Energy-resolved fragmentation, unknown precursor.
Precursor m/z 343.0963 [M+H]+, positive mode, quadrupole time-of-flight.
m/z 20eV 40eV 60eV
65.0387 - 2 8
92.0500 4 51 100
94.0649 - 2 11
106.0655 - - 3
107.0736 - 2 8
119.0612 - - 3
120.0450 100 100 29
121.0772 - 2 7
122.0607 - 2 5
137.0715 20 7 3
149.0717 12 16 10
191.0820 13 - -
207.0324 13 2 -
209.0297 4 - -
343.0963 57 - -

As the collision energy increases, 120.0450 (C7H6NO+) gives way to 92.0500 (C6H6N+) as the dominant ion.
1. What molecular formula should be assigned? C17H15ClN4O2
2. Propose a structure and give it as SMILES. Cc1ccc(C(=O)NCCc2nc(-c3ccc(Cl)cc3)no2)cn1
